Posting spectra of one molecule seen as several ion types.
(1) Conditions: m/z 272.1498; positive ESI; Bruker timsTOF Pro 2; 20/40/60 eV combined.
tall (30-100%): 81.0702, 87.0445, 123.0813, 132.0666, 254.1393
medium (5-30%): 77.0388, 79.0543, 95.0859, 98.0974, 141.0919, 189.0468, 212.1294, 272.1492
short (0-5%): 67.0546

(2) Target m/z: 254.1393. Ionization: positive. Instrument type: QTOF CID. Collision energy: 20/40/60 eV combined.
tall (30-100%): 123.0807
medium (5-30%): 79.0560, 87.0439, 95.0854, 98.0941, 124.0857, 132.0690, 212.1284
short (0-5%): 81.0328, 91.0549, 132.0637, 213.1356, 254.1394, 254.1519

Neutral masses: 271.1425 from 272.1498 as [M+H]+; 271.1426 from 254.1393 as [M+H-H2O]+.
- Proposed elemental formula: C13H21NO5
- What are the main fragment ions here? from the [M+H-H2O]+ precursor, 212.1284 C11H18NO3+; 123.0807 C8H11O+; 95.0854 C7H11+; 87.0439 C4H7O2+; 79.0560 C6H7+
- Structure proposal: C1CCC(CC(=O)O)(NC(=O)C2COCCO2)CC1
